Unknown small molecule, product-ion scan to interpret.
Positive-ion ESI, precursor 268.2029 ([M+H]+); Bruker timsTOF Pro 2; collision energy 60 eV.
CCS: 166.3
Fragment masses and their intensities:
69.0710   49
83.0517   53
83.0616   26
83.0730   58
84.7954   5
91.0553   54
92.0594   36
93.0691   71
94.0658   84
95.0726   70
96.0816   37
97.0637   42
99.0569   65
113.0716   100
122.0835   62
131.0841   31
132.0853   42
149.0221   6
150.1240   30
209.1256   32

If [M+H]+ is correct, the neutral compound is 268.2029 - 1.0073 = 267.1956 Da.
Candidates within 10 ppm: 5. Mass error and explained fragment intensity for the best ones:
C11H26FN3O3 -0.7 ppm, 21%
C14H25N3O2 +3.5 ppm, 75%
C7H22FN9O +9.3 ppm, 50%
The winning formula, C14H25N3O2, shows a +3.5 ppm deviation and RDBE 4.
Interpretation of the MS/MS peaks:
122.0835 C7H10N2+, loss of C7H16NO2
113.0716 C5H9N2O+, loss of C9H17NO
99.0569 C4H7N2O+, loss of C10H19NO
95.0726 C6H9N+, loss of C8H17N2O2
94.0658 C6H8N+, loss of C8H18N2O2
93.0691 C7H9+, loss of C7H17N3O2
83.0730 C5H9N+, loss of C9H17N2O2
Substructures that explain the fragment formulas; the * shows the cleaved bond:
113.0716 *CC(C*)NC(=O)NC
Structure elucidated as CNC(=O)NC1CN(C(=O)C2(CC(C)C)CCC2)C1; its formula is C14H25N3O2.
